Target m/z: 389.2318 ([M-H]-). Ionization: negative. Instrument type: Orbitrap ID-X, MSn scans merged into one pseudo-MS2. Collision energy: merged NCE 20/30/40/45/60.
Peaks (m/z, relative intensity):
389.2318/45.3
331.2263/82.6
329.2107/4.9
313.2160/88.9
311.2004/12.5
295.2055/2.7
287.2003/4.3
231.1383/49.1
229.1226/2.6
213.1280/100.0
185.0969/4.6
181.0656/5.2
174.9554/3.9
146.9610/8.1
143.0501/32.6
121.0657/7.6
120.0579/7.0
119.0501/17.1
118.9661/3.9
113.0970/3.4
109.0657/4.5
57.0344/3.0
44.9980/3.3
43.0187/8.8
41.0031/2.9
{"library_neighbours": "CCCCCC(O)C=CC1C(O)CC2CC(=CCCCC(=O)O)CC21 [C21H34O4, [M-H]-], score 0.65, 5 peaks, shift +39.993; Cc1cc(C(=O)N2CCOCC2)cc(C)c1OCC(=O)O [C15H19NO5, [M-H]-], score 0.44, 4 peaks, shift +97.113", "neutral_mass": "390.2406", "formula": "C23H34O5", "fragments": "331.2263 C21H31O3-; 313.2160 C21H29O2-; 231.1383 C15H19O2-; 213.1280 C15H17O-; 143.0501 C10H7O-", "groups": "carboxylic acid; alcohol; benzene ring", "smiles": "CCCCCC(O)CCC1C(O)CC2Cc3c(cccc3OCC(=O)O)CC21", "name": "Treprostinil"}
